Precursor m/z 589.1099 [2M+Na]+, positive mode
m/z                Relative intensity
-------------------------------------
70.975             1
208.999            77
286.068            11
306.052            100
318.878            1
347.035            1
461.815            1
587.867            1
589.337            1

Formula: C13H14ClNO4
Groups: carboxylic acid, amide, benzene ring, aryl chloride
Smiles: O=C(O)CN(C(=O)COc1ccccc1Cl)C1CC1
Instrument: Bruker timsTOF Pro 2
Collision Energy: 40 eV
Ccs: 219.8
